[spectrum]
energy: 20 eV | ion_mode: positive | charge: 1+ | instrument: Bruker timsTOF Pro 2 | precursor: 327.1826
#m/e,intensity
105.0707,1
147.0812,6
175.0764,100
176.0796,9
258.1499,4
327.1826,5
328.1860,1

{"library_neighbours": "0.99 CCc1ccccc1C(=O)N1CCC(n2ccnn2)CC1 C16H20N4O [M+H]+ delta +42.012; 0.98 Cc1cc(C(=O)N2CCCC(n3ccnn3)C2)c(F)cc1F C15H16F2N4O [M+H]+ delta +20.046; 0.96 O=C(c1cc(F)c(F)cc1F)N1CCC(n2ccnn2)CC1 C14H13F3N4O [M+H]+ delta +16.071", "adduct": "[M+H]+", "formula": "C18H22N4O2", "smiles": "O=C(c1cc(C2CC2)oc1C1CC1)N1CCCC(n2cncn2)C1"}
